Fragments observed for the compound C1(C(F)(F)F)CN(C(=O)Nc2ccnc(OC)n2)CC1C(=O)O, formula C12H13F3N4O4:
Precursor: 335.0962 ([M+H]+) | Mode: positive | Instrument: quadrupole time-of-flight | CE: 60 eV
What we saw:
<pre>
81.045 ... 15.6
98.041 ... 31.7
108.056 ... 100.0
109.027 ... 18.6
109.040 ... 66.1
126.067 ... 19.7
138.053 ... 46.5
152.046 ... 45.6
</pre>
Ion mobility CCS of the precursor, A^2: 173.7
